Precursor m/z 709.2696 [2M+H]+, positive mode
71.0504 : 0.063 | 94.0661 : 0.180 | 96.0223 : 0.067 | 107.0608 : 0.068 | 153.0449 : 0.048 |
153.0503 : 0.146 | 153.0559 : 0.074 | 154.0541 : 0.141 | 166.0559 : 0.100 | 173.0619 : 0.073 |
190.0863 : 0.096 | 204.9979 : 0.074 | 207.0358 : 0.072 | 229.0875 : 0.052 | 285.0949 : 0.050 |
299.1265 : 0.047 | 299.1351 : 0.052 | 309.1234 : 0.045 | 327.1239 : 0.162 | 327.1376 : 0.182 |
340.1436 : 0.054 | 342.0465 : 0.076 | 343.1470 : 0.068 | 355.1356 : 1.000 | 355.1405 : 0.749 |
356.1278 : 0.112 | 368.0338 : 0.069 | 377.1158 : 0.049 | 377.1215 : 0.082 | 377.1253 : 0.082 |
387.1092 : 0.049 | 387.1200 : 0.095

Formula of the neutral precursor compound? C16H17F3N4O2
Assign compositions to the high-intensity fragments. 285.0949 C15H11F2N4+; 153.0503 C9H7F2+; 107.0608 C6H7N2+; 71.0504 C4H7O+
Structure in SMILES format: O=C(NCCc1ccc(C(F)(F)F)cc1)c1cn(C2CCOC2)nn1
Instrument: Bruker timsTOF Pro 2
Which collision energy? stepped 20/40/60 eV
